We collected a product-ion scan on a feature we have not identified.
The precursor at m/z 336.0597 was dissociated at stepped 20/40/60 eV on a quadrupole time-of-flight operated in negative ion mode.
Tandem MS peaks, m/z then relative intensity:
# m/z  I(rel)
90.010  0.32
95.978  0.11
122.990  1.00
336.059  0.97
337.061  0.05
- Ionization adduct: [M-H]-
- Top-ranked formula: C13H15N5O2S2
- Connectivity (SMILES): CCc1nc(S(=O)(=O)Nc2ncc(C#N)s2)cn1CC1CC1
- Molecule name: N-(5-cyano-1,3-thiazol-2-yl)-1-(cyclopropylmethyl)-2-ethyl-1H-imidazole-4-sulfonamide
